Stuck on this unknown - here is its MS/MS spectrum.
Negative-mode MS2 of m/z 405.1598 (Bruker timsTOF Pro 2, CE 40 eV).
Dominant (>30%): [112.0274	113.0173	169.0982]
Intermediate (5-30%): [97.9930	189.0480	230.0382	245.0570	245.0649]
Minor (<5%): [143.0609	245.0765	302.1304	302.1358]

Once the [M+HCOO]- adduct is accounted for, M = 405.1598 - 44.9982 = 360.1616 Da.
Taking C18H24N4O2S from the 75 candidates at 10 ppm (-1.1 ppm error, RDBE 9).
Taking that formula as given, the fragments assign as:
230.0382 C11H8N3OS-, loss of C8H17NO3
189.0480 C10H9N2S-, loss of C9H16N2O4
169.0982 C8H13N2O2-, loss of C11H12N2O2S
113.0173 C4H5N2S-, loss of C15H20N2O4
112.0274 C4H4N2O2-, loss of C15H21N2O2S
Putative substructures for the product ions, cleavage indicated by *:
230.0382 *N(*)C(=O)c1cccc(-n2ccnc2SC)c1
189.0480 *c1cccc(-n2ccnc2SC)c1
169.0982 *C(=O)N(CC(=O)NC)CC(C)C
113.0173 *n1ccnc1SC
This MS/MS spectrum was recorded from CNC(=O)CN(CC(C)C)C(=O)c1cccc(-n2ccnc2SC)c1, which has the formula C18H24N4O2S.
